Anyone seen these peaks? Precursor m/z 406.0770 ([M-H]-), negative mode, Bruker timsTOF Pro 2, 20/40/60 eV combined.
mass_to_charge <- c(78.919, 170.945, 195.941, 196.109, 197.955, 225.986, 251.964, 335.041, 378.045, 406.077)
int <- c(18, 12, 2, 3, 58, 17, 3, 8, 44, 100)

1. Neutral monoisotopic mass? 407.0845
2. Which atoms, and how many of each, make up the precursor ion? C18H21BrN3O3-
3. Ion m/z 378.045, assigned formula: C16H17BrN3O3-
4. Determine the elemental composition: C18H22BrN3O3
5. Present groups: amide, benzene ring, aryl bromide
6. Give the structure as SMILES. CC(C)(C)c1noc(CCC(=O)NC2CCOc3c(Br)cccc32)n1
